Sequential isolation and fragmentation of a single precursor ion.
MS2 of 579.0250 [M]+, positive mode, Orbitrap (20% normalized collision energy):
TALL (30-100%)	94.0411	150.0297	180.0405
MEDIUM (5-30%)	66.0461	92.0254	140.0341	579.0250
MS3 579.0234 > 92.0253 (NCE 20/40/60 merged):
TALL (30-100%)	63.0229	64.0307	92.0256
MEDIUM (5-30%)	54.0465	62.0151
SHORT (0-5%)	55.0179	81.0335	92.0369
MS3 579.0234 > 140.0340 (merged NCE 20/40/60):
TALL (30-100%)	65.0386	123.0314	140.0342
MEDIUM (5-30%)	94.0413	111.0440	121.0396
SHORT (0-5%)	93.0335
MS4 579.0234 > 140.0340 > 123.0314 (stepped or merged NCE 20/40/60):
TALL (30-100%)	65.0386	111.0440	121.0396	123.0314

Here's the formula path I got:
C20H15N6O11S2+ -(C14H11N6O10S2)-> C6H4O+
C20H15N6O11S2+ -(C14H9N5O8S2)-> C6H6NO3+ -(HO)-> C6H5NO2+
From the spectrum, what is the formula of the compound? C20H15N6O11S2+
Candidate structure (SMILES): COc1cc([N+](=O)[O-])ccc1-[n+]1nc(-c2ccc(S(=O)(=O)O)cc2S(=O)(=O)O)nn1-c1ccc([N+](=O)[O-])cc1
Give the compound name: WST-8
